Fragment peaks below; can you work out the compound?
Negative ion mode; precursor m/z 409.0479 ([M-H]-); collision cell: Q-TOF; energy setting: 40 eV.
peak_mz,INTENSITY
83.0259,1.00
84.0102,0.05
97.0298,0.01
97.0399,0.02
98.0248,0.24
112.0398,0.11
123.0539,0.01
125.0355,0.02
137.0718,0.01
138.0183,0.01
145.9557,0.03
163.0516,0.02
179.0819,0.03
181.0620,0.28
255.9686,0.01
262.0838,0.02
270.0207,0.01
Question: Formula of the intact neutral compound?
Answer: C17H16Cl2N4O4
Question: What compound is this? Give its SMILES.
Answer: O=C(NC1C2CC1N(C(=O)CN1C(=O)CCC1=O)C2)c1ncc(Cl)cc1Cl
